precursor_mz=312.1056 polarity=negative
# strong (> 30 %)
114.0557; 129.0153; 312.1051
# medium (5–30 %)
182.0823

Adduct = [M-H]-
Neutral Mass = 313.1126
Formula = C15H17F2NO4
Precursor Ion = C15H16F2NO4-
Groups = carboxylic acid, amide, benzene ring, pyrrolidine, aryl fluoride
Smiles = O=C(O)C1CCCN1C(=O)CCCOc1ccc(F)cc1F
Instrument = Bruker timsTOF Pro 2
Collision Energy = 20 eV
Ccs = 170.4
